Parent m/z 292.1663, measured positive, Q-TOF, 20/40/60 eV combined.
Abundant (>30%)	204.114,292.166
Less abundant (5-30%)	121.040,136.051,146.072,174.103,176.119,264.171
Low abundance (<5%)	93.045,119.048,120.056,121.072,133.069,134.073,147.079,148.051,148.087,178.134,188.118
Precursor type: [M+H]+. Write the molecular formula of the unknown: C15H21N3O3. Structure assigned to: N-[4-(piperidin-1-yl)pyridin-3-yl]-1,4-dioxane-2-carboxamide. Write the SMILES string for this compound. O=C(Nc1cnccc1N1CCCCC1)C1COCCO1.
